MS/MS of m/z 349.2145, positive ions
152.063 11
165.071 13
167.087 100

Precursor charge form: [M+H]+
Candidate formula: C20H24N6
Exercise: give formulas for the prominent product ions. 167.087 C13H11+, 165.071 C13H9+
Which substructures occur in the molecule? tertiary amine; benzene ring; piperazine
Proposed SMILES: Cn1nnc(CN2CCN(C(c3ccccc3)c3ccccc3)CC2)n1
Instrument: Bruker timsTOF Pro 2
CE: 40 eV
Collision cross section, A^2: 183.6
